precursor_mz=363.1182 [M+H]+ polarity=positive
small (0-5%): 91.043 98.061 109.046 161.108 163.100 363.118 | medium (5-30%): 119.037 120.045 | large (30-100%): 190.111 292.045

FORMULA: C18H19FN2O3S
DIAGNOSTIC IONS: 109.046 = fluorobenzyl
NAME: 5-fluoro-2-methyl-N-[4-(pyrrolidine-1-carbonyl)phenyl]benzene-1-sulfonamide
SMILES: Fc1ccc(C)c(S(=O)(=O)Nc2ccc(C(=O)N3CCCC3)cc2)c1
INSTRUMENT: Bruker timsTOF Pro 2
COLLISION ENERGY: 40 eV
CCS: 188.9
